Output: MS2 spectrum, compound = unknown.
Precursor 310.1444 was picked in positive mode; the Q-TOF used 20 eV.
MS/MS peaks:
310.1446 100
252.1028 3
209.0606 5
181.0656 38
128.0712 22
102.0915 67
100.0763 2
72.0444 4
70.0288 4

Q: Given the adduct [M+H]+, what is the neutral mass? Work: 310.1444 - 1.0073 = 309.1371 Da.
Candidates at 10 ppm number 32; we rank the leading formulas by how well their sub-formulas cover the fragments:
C19H19NO3 +2.0 ppm, 100%
C9H17F2N7O3 +3.3 ppm, 100%
C12H16FN7O2 +7.0 ppm, 100%
Fragment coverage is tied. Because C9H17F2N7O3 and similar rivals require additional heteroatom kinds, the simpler C19H19NO3 is chosen (+2.0 ppm; RDBE 11).
Fragment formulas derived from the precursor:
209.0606 C14H9O2+, loss of C5H11NO
181.0656 C13H9O+, loss of C6H11NO2
128.0712 C6H10NO2+, loss of C13H10O
102.0915 C5H12NO+, loss of C14H8O2
72.0444 C3H6NO+, loss of C16H14O2
70.0288 C3H4NO+, loss of C16H16O2
Answer: 1-(3-methylmorpholin-4-yl)-2-{naphtho[2,1-b]furan-1-yl}ethan-1-one; C19H19NO3; CC1COCCN1C(=O)Cc1coc2ccc3ccccc3c12
